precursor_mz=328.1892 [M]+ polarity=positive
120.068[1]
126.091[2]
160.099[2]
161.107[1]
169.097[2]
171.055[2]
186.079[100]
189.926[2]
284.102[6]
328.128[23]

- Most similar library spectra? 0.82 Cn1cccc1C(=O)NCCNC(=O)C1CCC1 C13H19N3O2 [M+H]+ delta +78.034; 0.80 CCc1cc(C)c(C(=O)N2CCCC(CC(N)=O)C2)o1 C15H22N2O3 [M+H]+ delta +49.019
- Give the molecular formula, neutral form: C18H24N4O2
- Interpreted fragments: 186.079 C11H10N2O+
- Instrument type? Orbitrap ID-X
- CE: NCE 30
